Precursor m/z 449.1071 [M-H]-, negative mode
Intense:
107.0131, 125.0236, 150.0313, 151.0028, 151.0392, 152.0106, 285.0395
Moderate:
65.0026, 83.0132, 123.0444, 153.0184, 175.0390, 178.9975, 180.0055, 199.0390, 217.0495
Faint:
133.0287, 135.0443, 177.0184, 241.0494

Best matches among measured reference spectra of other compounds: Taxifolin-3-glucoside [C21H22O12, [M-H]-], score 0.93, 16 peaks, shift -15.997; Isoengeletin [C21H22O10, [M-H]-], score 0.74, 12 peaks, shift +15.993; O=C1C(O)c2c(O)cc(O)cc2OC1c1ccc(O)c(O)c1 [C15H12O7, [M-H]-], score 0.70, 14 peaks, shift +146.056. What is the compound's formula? C21H22O11. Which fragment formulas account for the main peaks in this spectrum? 152.0106 C7H4O4-; 151.0028 C7H3O4-; 107.0131 C6H3O2-. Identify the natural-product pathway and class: Shikimates and Phenylpropanoids / Flavonoids / Dihydroflavonols. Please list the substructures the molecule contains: ketone, phenol, alcohol, glycoside, benzene ring. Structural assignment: Oc1cc(O)c2c(c1)OC(c1ccc(O)c(O)c1)C(OC1OC(C)C(O)C(O)C1O)C2=O. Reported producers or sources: Smilax glabra, Vitis vinifera and others. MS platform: Orbitrap ID-X. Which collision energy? NCE 60.
